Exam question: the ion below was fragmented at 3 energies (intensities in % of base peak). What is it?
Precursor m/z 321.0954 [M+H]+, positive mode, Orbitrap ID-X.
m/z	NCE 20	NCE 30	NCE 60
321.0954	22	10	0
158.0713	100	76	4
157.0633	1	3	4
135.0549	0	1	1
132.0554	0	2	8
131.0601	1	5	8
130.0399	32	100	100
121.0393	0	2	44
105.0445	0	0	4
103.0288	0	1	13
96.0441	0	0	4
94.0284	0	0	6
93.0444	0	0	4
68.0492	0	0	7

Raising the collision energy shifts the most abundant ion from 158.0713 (C9H8N3+) to 130.0399 (C7H4N3+).
Which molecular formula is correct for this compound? C15H11F3N4O
Report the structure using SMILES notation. N#Cc1ncccc1N1CC(Oc2ccnc(C(F)(F)F)c2)C1
